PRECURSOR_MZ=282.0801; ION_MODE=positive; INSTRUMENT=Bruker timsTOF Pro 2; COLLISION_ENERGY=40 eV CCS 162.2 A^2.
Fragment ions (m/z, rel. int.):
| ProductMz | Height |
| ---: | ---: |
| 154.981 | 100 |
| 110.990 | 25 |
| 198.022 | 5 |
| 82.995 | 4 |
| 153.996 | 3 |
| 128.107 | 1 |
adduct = [M+H]+
formula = C13H15NO4S
smiles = O=C(O)c1ccc(C(=O)N2CCOCC2C2CC2)s1
